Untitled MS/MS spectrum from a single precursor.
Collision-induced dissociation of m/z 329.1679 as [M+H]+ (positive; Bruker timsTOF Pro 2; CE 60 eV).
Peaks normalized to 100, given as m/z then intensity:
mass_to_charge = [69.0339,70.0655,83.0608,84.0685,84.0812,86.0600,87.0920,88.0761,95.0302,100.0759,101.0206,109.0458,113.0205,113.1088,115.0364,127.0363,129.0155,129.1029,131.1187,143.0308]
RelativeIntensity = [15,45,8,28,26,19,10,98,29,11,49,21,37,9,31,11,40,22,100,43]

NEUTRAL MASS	328.1598
FRAGMENTS	143.0308 C7H5F2O+, 131.1187 C6H15N2O+, 101.0206 C5H3F2+, 88.0761 C4H10NO+, 70.0655 C4H8N+
FORMULA	C16H22F2N2O3
RDBE	6
GROUPS	amide; alcohol; tertiary amine; benzene ring; piperazine; aryl fluoride
SMILES	O=C(CCCOc1ccc(F)cc1F)N1CCN(CCO)CC1
